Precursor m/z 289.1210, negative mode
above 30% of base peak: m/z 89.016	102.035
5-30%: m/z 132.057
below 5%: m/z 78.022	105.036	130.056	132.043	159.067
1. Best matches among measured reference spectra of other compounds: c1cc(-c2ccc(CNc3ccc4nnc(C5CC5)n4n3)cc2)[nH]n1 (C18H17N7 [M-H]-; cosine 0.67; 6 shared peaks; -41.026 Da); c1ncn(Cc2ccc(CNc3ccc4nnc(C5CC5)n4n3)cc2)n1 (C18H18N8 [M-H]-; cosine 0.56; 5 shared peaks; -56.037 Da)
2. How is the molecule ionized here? [M-H]-
3. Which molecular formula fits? C16H14N6
4. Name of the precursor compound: 4-[({3-cyclopropyl-[1,2,4]triazolo[4,3-b]pyridazin-6-yl}amino)methyl]benzonitrile
5. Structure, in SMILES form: N#Cc1ccc(CNc2ccc3nnc(C4CC4)n3n2)cc1
6. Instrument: Bruker timsTOF Pro 2
7. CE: 60 eV
8. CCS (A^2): 172.8
